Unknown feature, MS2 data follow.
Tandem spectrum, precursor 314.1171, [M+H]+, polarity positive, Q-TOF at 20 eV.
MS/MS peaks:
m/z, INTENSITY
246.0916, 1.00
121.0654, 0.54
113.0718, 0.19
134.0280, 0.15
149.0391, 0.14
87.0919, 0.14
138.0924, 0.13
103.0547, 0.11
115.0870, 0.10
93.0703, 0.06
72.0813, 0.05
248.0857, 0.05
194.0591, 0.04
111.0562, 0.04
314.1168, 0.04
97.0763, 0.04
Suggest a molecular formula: C13H19N3O4S
Best-matching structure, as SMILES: CC1C(=O)NCCN1S(=O)(=O)N1CCCC1c1ccco1
